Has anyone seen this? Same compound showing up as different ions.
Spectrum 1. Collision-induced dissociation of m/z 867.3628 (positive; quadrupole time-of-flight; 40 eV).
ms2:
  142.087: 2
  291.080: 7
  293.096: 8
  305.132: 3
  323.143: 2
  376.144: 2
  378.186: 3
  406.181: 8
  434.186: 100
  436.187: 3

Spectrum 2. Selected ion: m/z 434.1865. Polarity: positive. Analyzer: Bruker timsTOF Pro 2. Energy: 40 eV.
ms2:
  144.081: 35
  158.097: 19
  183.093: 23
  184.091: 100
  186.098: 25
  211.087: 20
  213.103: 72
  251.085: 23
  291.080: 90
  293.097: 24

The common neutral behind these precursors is 433.1778 from 867.3628 as [2M+H]+, 433.1792 from 434.1865 as [M+H]+.
FORMULA: C20H27N5O4S
FRAGMENTS: from the [M+H]+ precursor, 211.087 C13H11N2O+, 183.093 C12H11N2+
SMILES: Cc1c(C(=O)N2CC(C)OC(C)C2)nnn1-c1cccc2c1CCN(S(C)(=O)=O)C2
